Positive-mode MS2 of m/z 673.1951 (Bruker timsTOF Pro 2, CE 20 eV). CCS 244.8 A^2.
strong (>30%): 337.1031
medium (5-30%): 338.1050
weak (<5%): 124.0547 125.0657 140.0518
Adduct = [2M+H]+
Formula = C16H17FN2O3S
Precursor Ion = C32H35F2N4O6S2+
Smiles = CC(=O)Nc1cc(S(=O)(=O)Nc2ccc(C)c(F)c2)ccc1C
Name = N-{5-[(3-fluoro-4-methylphenyl)sulfamoyl]-2-methylphenyl}acetamide
